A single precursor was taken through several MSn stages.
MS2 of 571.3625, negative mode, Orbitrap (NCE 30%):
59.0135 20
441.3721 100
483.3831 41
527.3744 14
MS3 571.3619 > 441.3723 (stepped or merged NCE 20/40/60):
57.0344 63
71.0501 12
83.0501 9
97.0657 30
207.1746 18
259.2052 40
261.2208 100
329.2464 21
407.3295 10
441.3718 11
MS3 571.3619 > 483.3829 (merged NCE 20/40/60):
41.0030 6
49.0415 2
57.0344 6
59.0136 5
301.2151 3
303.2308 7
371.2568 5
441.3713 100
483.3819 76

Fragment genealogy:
C34H51O7- -(C4H2O5)-> C30H49O2-
C34H51O7- -(C2O4)-> C32H51O3-
1. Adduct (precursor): [M-H]-
2. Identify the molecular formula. C34H52O7
3. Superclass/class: Lipids and lipid-like molecules > Prenol lipids > Triterpenoids
4. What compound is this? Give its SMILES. C=C(CCC(C)C1CCC2(C)C3=C(CC(O)C12C)C1(C)CCC(OC(=O)CC(=O)O)C(C)(C)C1CC3)C(C)C(=O)O
5. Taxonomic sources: Piptoporus betulinus
